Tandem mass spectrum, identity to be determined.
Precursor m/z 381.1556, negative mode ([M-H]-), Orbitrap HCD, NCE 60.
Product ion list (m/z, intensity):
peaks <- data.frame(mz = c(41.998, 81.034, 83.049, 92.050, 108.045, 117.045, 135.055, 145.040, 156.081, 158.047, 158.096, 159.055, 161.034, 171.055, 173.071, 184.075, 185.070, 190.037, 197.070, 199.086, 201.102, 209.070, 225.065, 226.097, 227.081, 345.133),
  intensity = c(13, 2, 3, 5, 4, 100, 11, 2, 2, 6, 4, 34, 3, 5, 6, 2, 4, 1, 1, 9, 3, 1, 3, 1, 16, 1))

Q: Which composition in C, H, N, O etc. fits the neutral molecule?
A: C20H22N4O4
Q: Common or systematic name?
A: N,N'-bis(2-carbamoylphenyl)hexanediamide
Q: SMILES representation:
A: NC(=O)c1ccccc1NC(=O)CCCCC(=O)Nc1ccccc1C(N)=O
